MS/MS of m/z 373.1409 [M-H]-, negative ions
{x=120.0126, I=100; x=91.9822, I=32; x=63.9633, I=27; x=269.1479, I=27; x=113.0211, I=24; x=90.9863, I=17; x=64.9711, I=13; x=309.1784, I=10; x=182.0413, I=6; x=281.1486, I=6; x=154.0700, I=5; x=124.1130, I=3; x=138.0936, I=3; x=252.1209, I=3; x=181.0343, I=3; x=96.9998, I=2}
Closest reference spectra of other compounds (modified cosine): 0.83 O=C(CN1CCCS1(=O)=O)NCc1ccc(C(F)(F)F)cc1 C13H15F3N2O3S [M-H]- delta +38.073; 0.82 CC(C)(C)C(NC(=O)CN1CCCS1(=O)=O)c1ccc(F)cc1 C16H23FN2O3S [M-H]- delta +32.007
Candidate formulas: C17H24F2N2O3S (+1.6 ppm), C17H27FN2O2S2 (-4.3 ppm), C25H23FS (-6.1 ppm), C17H21F3N2O4 (+7.6 ppm), C14H26ClF3N4S (-9.9 ppm); 104 CHNOPSFCl formulas within 10 ppm
Formula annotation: C17H24F2N2O3S
Which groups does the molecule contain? amide, sulfonamide, benzene ring, aryl fluoride
Suggested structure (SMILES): CCCCC(C(=O)NC(C)c1ccc(F)c(F)c1)N1CCCS1(=O)=O
Instrument: Bruker timsTOF Pro 2
CE: 40 eV
CCS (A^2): 185.6
